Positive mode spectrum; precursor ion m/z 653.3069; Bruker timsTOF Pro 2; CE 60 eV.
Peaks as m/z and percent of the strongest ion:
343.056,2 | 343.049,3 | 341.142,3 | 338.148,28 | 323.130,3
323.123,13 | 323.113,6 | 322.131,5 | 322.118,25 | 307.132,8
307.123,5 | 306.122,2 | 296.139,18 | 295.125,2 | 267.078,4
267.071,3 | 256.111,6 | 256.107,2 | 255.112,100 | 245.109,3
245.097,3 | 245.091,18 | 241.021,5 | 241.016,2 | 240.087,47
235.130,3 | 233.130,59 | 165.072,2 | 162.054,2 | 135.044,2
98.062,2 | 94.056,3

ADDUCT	[2M+Na]+
NEUTRAL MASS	315.1583
FORMULA	C17H21N3O3
SMILES	COc1ccc(C(=O)N2CCCC2)cc1NCc1cc(C)on1
NAME	2-methoxy-N-[(5-methyl-1,2-oxazol-3-yl)methyl]-5-(pyrrolidine-1-carbonyl)aniline
